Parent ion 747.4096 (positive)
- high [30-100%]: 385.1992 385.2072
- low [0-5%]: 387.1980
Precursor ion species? [2M+Na]+
Q: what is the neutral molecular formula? C22H26N4O
Write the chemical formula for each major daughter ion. 385.1992 C22H26N4NaO+
Instrument: Bruker timsTOF Pro 2
Which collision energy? stepped 20/40/60 eV
